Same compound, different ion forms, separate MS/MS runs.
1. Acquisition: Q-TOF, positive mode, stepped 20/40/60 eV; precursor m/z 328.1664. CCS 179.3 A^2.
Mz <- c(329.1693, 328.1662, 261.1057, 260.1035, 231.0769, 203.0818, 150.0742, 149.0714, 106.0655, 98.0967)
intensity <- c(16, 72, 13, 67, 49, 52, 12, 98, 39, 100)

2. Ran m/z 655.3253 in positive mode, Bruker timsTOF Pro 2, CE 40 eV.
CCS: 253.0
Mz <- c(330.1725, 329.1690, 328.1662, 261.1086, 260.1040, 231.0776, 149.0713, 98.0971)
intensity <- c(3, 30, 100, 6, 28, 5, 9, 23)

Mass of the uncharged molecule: 327.1591 from 328.1664 as [M+H]+; 327.1590 from 655.3253 as [2M+H]+.
{"formula": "C18H21N3O3", "fragments": "from the [M+H]+ precursor, 260.1035 C13H14N3O3+; 231.0769 C12H11N2O3+; 203.0818 C11H11N2O2+; 149.0714 C8H9N2O+; 98.0967 C6H12N+", "smiles": "O=C1NCc2ccc(NC(=O)C3CC(=O)N(C4CCCC4)C3)cc21", "name": "1-cyclopentyl-5-oxo-N-(3-oxo-2,3-dihydro-1H-isoindol-5-yl)pyrrolidine-3-carboxamide"}
